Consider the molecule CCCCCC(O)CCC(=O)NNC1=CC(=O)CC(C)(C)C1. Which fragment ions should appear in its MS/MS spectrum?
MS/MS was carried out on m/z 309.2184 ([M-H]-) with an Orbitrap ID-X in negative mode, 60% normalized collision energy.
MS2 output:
#Mass	Height	Ion
41.9979	20	CNO-
57.0339	2	C3H5O-
71.0130	3
72.0447	3	C3H6NO-
81.0212	20	C4H3NO-
81.0336	3	C5H5O-
99.0807	5	C6H11O-
121.0524	2	C7H7NO-
122.0601	100	C7H8NO-
137.0835	15	C8H11NO-
138.0913	47	C8H12NO-
152.0704	3	C8H10NO2-
152.1068	4	C9H14NO-
153.1021	17	C8H13N2O-
